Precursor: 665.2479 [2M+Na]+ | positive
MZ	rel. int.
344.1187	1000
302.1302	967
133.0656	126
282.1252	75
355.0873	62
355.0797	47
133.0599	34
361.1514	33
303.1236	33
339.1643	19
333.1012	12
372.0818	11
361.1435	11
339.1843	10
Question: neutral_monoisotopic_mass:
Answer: 321.1289
Question: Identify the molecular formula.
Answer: C16H17F2N3O2
Question: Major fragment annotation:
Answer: 302.1302 C16H17FN3O2+
Question: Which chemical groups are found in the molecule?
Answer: amide; benzene ring; piperidine
Question: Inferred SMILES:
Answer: Cc1nnc(-c2ccc(C(=O)N3CCCCC3C(F)F)cc2)o1
Question: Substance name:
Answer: 2-(difluoromethyl)-1-[4-(5-methyl-1,3,4-oxadiazol-2-yl)benzoyl]piperidine
Question: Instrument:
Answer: Bruker timsTOF Pro 2
Question: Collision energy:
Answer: 40 eV
Question: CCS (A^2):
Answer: 255.4
